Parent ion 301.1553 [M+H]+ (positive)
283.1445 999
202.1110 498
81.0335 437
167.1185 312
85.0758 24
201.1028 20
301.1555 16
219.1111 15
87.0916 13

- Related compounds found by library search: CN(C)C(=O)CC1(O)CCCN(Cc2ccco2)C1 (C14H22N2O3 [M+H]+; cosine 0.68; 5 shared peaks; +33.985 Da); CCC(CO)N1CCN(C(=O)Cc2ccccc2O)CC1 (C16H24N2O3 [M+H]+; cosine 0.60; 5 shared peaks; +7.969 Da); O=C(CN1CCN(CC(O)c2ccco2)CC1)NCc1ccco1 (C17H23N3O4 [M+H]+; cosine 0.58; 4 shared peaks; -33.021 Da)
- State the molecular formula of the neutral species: C17H20N2O3
- Which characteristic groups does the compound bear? amide; phenol; tertiary amine; benzene ring; piperazine; furan
- SMILES: O=C(Cc1ccccc1O)N1CCN(Cc2ccco2)CC1
- Name: 1-{4-[(furan-2-yl)methyl]piperazin-1-yl}-2-(2-hydroxyphenyl)ethan-1-one
- Instrument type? Bruker timsTOF Pro 2
- Collision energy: 20 eV
- CCS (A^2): 168.2
